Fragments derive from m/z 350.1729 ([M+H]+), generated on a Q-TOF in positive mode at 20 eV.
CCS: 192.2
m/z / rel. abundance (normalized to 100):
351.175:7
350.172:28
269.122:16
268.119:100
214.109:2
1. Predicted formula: C18H19N7O
2. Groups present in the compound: pyridine, pyrazole
3. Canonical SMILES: Cc1cnn(CCc2nc(-c3ccc(-n4nc(C)cc4C)nc3)no2)c1
